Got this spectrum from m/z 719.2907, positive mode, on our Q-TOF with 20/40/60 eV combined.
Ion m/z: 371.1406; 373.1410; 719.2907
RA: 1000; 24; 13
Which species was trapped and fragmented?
[2M+Na]+
What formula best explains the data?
C18H24N2O3S
